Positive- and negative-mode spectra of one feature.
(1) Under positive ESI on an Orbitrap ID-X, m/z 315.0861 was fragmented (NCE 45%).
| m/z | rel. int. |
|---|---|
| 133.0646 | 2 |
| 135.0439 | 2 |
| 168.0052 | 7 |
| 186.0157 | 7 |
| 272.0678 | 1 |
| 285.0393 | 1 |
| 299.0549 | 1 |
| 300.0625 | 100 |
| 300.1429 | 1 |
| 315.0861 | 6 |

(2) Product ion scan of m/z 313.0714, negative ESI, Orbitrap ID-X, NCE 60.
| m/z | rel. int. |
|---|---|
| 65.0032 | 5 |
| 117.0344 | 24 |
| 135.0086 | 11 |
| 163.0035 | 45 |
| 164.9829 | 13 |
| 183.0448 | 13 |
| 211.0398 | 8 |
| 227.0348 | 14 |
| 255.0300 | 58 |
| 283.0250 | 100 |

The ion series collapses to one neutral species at 314.0788 from 315.0861 as [M+H]+; 314.0787 from 313.0714 as [M-H]-.
Candidate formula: C17H14O6
Major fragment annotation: from the [M-H]- precursor, 283.0250 C15H7O6-, 255.0300 C14H7O5-, 163.0035 C8H3O4-
Class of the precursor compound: Phenylpropanoids and polyketides > Flavonoids
Natural-product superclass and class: Shikimates and Phenylpropanoids; Flavonoids; Flavones
Structure, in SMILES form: COc1ccc(-c2cc(=O)c3c(O)c(OC)c(O)cc3o2)cc1
Name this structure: Pectolinarigenin
